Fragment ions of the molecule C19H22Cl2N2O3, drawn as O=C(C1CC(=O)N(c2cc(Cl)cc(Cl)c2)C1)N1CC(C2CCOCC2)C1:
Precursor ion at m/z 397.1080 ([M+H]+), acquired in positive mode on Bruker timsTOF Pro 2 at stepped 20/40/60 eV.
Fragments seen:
+++ > 30 %: 173.9879 224.1290 397.1075 | ++ 5–30 %: 79.0544 91.0546 95.0858 107.0859 125.0964 139.0188 196.1332
